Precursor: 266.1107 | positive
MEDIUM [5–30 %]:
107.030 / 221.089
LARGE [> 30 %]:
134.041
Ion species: [M+H]+
What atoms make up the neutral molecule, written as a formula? C13H13F2N3O
Fragmentation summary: 221.089 C12H11F2N2+
Functional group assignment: amide, tertiary amine, nitrile, benzene ring, pyrrolidine, aryl fluoride
Can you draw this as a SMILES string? N#Cc1ccc(F)c(CN2CC(F)CC2C(N)=O)c1
Instrument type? Bruker timsTOF Pro 2
Energy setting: 40 eV
CCS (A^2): 159.2
